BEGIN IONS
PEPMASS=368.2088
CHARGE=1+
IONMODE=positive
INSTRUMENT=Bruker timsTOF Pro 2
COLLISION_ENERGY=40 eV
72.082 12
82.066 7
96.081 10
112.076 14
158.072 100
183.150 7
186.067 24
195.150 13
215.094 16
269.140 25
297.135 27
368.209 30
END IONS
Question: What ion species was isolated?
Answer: [M+H]+
Question: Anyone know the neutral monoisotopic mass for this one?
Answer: 367.2008
Question: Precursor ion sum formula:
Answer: C20H26N5O2+
Question: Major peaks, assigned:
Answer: 297.135 C16H17N4O2+, 269.140 C15H17N4O+, 158.072 C9H8N3+
Question: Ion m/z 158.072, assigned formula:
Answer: C9H8N3+
Question: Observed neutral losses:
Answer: C4H9N (pyrrolidine) to 297.135
Question: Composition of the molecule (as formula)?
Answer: C20H25N5O2
Question: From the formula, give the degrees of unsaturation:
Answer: 11
Question: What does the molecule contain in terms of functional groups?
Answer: amide, pyridine, piperidine, pyrrolidine, pyrazole
Question: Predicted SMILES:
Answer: O=C(Cn1nccc1-c1ccncc1)N1CCC(C(=O)N2CCCC2)CC1
